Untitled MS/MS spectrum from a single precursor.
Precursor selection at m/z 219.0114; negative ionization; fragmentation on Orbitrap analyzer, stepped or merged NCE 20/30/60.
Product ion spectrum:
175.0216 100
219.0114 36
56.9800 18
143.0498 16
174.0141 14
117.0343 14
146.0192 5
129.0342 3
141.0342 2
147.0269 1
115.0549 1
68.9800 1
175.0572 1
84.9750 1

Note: [M-H]- assumed; M = 219.0114 + 1.0073 = 220.0187 Da.
Exam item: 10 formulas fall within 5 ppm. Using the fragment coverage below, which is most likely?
C5H9N4O2PS +1.3 ppm, 21%
C9H10F2S2 -2.4 ppm, 15%
C6H8F4O2S +2.6 ppm, 11%
C11H8O3S -3.4 ppm, 100%
C5H7F3O6 -3.6 ppm, 68%
The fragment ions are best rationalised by C11H8O3S (delta -3.4 ppm, RDBE 8).
Proposed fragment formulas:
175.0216 C10H7OS-, loss of carbon dioxide (CO2)
174.0141 C10H6OS-, loss of CHO2
146.0192 C9H6S-, loss of C2HO3
Compound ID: 5-(4-Hydroxyphenyl)thiophene-2-carboxylic Acid; molecular formula C11H8O3S; SMILES O=C(O)c1ccc(-c2ccc(O)cc2)s1
